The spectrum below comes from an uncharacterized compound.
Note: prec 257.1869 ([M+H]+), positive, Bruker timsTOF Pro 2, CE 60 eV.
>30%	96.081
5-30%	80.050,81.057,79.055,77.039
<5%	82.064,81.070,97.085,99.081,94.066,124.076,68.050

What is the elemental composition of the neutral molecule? C13H24N2O3
In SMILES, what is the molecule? O=C(CC1(O)CCCNC1)NCC1CCOCC1
